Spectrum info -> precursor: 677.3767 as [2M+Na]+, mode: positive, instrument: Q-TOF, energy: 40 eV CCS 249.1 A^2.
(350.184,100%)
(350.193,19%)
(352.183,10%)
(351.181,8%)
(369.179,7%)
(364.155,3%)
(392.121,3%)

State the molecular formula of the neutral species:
C19H25N3O2
